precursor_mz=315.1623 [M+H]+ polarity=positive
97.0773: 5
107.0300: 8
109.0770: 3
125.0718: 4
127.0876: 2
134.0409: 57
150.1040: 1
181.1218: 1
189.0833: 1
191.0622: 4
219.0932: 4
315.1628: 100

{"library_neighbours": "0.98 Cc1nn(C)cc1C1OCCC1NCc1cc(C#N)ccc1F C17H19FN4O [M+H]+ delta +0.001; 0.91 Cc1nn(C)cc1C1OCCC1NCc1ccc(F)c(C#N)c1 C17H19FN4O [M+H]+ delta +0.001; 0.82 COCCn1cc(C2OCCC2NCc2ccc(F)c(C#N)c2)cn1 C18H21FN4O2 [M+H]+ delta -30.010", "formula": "C17H19FN4O", "fragments": "219.0932 C12H12FN2O+, 191.0622 C10H8FN2O+, 134.0409 C8H5FN+, 125.0718 C6H9N2O+, 107.0300 C7H4F+, 97.0773 C5H9N2+", "smiles": "Cc1nn(C)cc1C1OCCC1NCc1cccc(C#N)c1F", "instrument": "Bruker timsTOF Pro 2", "collision_energy": "20/40/60 eV combined", "ccs": "163.5"}
